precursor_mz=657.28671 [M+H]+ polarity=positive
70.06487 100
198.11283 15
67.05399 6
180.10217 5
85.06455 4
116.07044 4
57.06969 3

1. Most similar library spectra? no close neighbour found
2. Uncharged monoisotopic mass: 656.2793
3. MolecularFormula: C30H44N2O14
4. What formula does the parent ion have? C30H45N2O14+
5. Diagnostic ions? 70.06487 = pyrrolinium (proline/pyrrolidine immonium); 57.06969 = butyl cation
6. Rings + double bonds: 10
7. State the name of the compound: amyloid P-IN-1
8. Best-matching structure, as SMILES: C1COCCC1OC(=O)OCOC(=O)C1CCCN1C(=O)CCCCC(=O)N1CCCC1C(=O)OCOC(=O)OC1CCOCC1
9. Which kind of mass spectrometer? Orbitrap ID-X
10. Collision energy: NCE 60
